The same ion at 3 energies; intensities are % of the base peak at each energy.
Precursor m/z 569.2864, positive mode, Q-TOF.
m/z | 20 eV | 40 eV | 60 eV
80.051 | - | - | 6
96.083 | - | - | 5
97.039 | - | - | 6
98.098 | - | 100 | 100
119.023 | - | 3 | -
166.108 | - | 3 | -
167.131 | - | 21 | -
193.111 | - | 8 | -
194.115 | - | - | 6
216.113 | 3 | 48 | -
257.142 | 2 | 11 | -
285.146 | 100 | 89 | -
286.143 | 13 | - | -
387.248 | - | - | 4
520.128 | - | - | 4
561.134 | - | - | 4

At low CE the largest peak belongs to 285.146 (C14H17N6O+); by high CE, 98.098 (C6H12N+) is largest.
adduct: [2M+H]+
fragments: 285.146 C14H17N6O+; 216.113 C12H14N3O+; 98.098 C6H12N+
formula: C14H16N6O
smiles: N#Cc1c[nH]c(C(=O)N2CCC(Cn3ccnn3)CC2)c1
